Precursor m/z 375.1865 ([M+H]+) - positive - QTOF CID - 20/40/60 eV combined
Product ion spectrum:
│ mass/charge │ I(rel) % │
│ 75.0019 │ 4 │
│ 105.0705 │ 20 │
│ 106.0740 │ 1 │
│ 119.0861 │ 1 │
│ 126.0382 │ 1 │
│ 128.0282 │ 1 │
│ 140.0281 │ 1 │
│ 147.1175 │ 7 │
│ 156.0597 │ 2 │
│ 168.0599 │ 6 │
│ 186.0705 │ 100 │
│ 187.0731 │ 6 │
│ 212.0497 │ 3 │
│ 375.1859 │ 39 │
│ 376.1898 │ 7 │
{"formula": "C19H26N4O2S", "groups": "urea; benzene ring", "smiles": "CC(C)Cc1ccccc1CNC(=O)Nc1nnc(C2CCOCC2)s1"}
